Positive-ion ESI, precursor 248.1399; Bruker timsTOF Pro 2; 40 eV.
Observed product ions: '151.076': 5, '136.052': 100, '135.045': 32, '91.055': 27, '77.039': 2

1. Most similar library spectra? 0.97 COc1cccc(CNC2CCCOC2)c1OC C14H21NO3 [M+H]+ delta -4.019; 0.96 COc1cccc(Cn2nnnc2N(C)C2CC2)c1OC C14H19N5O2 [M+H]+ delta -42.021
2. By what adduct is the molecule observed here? [M+H]+
3. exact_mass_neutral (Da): 247.1321
4. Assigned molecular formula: C13H17N3O2
5. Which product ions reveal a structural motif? 91.055 = benzyl/tropylium; 77.039 = phenyl
6. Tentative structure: COc1cccc(CNCc2ncc[nH]2)c1OC
7. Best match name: [(2,3-dimethoxyphenyl)methyl][(1H-imidazol-2-yl)methyl]amine
